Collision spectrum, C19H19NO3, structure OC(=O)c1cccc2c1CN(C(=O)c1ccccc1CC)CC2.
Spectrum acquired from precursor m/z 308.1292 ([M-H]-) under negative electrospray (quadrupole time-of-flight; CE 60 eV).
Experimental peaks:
77.0401; 5 C6H5- | 102.0473; 19 C8H6- | 103.0555; 100 C8H7- | 115.0540; 13 C9H7- | 128.0496; 6 C9H6N- |
130.0657; 5 C9H8N- | 158.0598; 6 C10H8NO- | 191.0865; 4
Ion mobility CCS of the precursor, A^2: 175.9
